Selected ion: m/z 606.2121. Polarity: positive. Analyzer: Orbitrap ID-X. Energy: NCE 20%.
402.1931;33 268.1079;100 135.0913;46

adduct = [M+H]+
formula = C32H27F4N5O3
precursor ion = C32H28F4N5O3+
smiles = CCOc1ccc(-n2c(C(C)N(Cc3cccnc3)C(=O)Cc3ccc(F)c(C(F)(F)F)c3)nc3ncccc3c2=O)cc1
